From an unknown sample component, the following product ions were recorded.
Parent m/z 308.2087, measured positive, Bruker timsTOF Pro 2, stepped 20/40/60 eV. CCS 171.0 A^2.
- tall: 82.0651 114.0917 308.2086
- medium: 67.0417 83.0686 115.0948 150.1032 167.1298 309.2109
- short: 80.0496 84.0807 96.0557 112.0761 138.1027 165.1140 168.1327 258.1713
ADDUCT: [M+H]+
NEUTRAL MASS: 307.2008
FORMULA: C15H25N5O2
RDBE: 6
GROUPS: amide, methoxy, tertiary amine, pyrrolidine
SMILES: C1CCCn2c(nnc2CNC(=O)C2CC(OC)CN2C)C1
